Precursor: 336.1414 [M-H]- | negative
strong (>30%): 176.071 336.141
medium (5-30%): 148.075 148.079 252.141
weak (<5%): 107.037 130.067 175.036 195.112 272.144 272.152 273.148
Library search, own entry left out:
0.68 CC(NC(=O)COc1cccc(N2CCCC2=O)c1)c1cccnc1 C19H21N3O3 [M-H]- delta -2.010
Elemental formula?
C18H21F2NO3
Major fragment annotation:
176.071 C10H10NO2-; 130.067 C6H9FNO-
What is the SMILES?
O=C(O)C1Cc2ccccc2CN1C(=O)CC1CCCCC1(F)F
Chemical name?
(3S)-2-[2-(2,2-difluorocyclohexyl)acetyl]-1,2,3,4-tetrahydroisoquinoline-3-carboxylic acid
Which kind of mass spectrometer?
Bruker timsTOF Pro 2
CE:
stepped 20/40/60 eV
Collision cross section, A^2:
178.9
